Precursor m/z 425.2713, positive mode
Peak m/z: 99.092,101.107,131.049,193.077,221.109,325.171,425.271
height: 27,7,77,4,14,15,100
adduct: [M+H]+
formula: C25H33FN4O
precursor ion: C25H34FN4O+
fragments: 325.171 C20H22FN2O+, 221.109 C12H14FN2O+, 131.049 C9H7O+, 101.107 C5H13N2+, 99.092 C5H11N2+
rdbe: 11
groups: amide, secondary amine, tertiary amine, aniline nitrogen, benzene ring, piperidine, piperazine
smiles: CC1CN(Cc2ccc(CC(=O)N3CCC(Nc4cccc(F)c4)CC3)cc2)CCN1
name: Camicinal
instrument: Orbitrap ID-X
collision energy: NCE 20%
